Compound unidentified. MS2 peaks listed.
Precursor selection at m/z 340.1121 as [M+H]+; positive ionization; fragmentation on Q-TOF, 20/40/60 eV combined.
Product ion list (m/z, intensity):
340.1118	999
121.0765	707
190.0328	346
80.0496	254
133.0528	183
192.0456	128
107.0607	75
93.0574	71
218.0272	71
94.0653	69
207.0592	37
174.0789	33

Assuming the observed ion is [M+H]+, M is 340.1121 - 1.0073 = 339.1048 Da.
Elemental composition C18H17N3O2S (+2.0 ppm, RDBE 12), picked from 73 formulas within 10 ppm.
What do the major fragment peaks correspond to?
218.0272 C11H8NO2S+, loss of C7H10N2
207.0592 C10H11N2OS+, loss of C8H7NO
190.0328 C10H8NOS+, loss of C8H10N2O
133.0528 C8H7NO+, loss of C10H11N2OS
121.0765 C7H9N2+, loss of C11H9NO2S
107.0607 C6H7N2+, loss of C12H11NO2S
94.0653 C6H8N+, loss of C12H10N2O2S
93.0574 C6H7N+, loss of C12H11N2O2S
80.0496 C5H6N+, loss of C13H12N2O2S
Likely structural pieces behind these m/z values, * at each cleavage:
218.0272 *C(=O)c1cnc(-c2ccc(OC)cc2)s1
190.0328 *c1cnc(-c2ccc(OC)cc2)s1
121.0765 *N(C)Cc1ccncc1
107.0607 *N(*)Cc1ccncc1
The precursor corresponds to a C18H17N3O2S species with structure COc1ccc(-c2ncc(C(=O)N(C)Cc3ccncc3)s2)cc1.
